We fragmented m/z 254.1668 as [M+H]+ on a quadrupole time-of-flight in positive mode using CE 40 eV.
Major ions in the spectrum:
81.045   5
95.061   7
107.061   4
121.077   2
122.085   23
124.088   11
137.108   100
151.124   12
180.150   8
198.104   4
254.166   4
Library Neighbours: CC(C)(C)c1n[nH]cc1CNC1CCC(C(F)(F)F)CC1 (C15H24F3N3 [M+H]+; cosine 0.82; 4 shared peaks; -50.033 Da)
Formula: C13H20FN3O
Precursor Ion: C13H21FN3O+
Neutral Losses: C4H8 (butene) to 198.104
Smiles: c1c(C(C)(C)C)nn2c1CN(C(=O)CCF)CC2
